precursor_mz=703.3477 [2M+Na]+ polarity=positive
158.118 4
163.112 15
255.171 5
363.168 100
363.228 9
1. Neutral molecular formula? C20H24N2O3
2. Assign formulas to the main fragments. 363.168 C20H24N2NaO3+
3. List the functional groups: amide; benzene ring
4. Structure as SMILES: Cc1ccc(NC(=O)COc2cc(C(=O)N(C)C)ccc2C)cc1C
5. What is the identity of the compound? 3-{[(3,4-dimethylphenyl)carbamoyl]methoxy}-N,N,4-trimethylbenzamide
6. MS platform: Bruker timsTOF Pro 2
7. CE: 40 eV
8. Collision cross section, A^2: 256.7
